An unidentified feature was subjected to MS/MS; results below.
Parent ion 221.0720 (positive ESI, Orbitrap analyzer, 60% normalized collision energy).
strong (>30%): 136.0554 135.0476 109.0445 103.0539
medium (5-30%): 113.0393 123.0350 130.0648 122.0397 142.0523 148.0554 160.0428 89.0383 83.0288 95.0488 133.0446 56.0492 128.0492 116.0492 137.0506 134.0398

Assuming [M+H]+, subtracting the adduct gives 221.0720 - 1.0073 = 220.0647 Da for the neutral.
Candidates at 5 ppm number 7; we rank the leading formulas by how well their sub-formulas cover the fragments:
C11H9FN2O2 -0.4 ppm, 100%
C6H10ClFN6 +3.5 ppm, 23%
C14H8N2O +4.8 ppm, 23%
C12H13O2P -2.7 ppm, 11%
C13H13ClO -3.5 ppm, 11%
The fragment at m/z 109.0445 argues against C14H8N2O, since only C11H9FN2O2 gives a fit, namely C7H6F+.
With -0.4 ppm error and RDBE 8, C11H9FN2O2 fits the fragments better than the alternatives.
Which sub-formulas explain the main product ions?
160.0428 C9H5FN2+, loss of C2H5O2
142.0523 C9H6N2+, loss of C2H4FO2
109.0445 C7H6F+, loss of C4H4N2O2; fluorobenzyl
Hence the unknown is Cc1c(C(=O)O)cnn1-c1ccccc1F, corresponding to C11H9FN2O2.
